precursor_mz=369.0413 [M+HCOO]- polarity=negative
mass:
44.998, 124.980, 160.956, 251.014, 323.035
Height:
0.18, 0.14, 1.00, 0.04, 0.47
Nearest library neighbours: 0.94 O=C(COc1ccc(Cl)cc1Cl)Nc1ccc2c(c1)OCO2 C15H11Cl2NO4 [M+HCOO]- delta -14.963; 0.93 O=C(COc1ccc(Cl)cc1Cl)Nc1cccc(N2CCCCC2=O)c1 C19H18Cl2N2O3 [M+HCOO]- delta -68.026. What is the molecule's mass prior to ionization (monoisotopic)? 324.0432. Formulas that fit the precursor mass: C16H11F3O2S (-0.3 ppm), C15H14Cl2N2O2 (-0.4 ppm), C8H15F3N2O4S2 (+1.7 ppm), C13H12N2O6S (+4.6 ppm); 53 CHNOPSFCl formulas within 5 ppm. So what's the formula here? C15H14Cl2N2O2. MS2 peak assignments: 323.035 C15H13Cl2N2O2-; 160.956 C6H3Cl2O-; 124.980 C6H2ClO-. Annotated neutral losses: CH2O2 (formic acid from the adduct) to 323.035. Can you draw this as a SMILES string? O=C(NCc1ccncc1)C(C)Oc1ccc(Cl)cc1Cl. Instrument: Orbitrap ID-X, MSn scans merged into one pseudo-MS2. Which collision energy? merged NCE 15/20/40/60.
